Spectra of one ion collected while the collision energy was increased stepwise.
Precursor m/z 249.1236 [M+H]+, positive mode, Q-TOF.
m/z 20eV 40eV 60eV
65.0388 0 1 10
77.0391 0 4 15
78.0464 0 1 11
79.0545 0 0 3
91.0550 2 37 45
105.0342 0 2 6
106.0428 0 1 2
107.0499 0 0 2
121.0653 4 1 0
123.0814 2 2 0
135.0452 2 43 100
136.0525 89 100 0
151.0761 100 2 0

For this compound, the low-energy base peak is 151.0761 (C9H11O2+) and the high-energy base peak is 135.0452 (C8H7O2+).
{"fragments": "151.0761 C9H11O2+; 136.0525 C8H8O2+; 135.0452 C8H7O2+; 91.0550 C7H7+; 78.0464 C6H6+; 77.0391 C6H5+", "formula": "C13H16N2O3", "smiles": "COc1cccc(CNc2cc(C)on2)c1OC"}
